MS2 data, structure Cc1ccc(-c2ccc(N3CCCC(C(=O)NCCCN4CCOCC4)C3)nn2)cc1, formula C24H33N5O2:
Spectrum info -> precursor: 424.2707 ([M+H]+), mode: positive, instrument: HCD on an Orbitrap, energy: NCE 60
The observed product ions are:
>30% at m/z 280.145 / 187.087.
5-30% at m/z 252.150 / 124.076 / 152.107 / 94.065 / 128.107 / 67.054 / 100.076 / 126.091 / 262.134 / 224.119.
<5% at m/z 53.039 / 337.203 / 42.034 / 279.161.
